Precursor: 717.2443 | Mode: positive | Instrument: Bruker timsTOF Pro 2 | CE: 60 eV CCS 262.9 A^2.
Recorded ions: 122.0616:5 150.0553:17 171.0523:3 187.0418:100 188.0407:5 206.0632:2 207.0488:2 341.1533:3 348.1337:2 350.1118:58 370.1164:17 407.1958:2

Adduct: [2M+Na]+
Formula: C17H18FN3O4
Smiles: COC1(c2nnc(COc3ccc4[nH]c(C)cc4c3F)o2)CCOC1
Name: 4-fluoro-5-{[5-(3-methoxyoxolan-3-yl)-1,3,4-oxadiazol-2-yl]methoxy}-2-methyl-1H-indole
